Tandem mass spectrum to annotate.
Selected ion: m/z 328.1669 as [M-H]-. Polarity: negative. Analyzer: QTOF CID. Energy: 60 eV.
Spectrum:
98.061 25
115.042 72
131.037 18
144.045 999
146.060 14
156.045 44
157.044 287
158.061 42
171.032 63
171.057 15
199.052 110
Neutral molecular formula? C18H23N3O3. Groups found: amide, benzene ring, indole. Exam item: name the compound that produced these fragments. 1-[2-(4-ethoxy-1H-indol-3-yl)acetyl]-N-ethylazetidine-3-carboxamide. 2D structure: CCNC(=O)C1CN(C(=O)Cc2c[nH]c3cccc(OCC)c23)C1.
